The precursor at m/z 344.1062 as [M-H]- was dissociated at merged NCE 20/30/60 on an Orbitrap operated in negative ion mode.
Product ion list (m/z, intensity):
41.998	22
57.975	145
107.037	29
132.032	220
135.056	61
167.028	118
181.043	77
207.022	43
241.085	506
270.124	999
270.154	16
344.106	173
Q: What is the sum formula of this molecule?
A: C17H19N3O3S
Q: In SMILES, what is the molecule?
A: CCOc1ccc(NC(=O)CSc2nc(=O)c3c([nH]2)CCC3)cc1
